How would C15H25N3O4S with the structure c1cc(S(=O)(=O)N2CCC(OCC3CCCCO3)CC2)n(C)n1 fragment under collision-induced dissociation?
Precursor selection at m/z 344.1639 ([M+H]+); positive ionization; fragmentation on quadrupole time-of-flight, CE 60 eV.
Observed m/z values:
(79.055 5) C6H7+ | (81.046 21) C4H5N2+ | (81.071 6) C6H9+ | (82.053 10) C4H6N2+ | (82.066 7) C5H8N+ | (83.061 5) C4H7N2+ | (97.040 94) | (101.018 10) C3H5N2S+ | (145.007 100) C4H5N2O2S+ | (174.033 10) C5H8N3O2S+
Collision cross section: 171.4
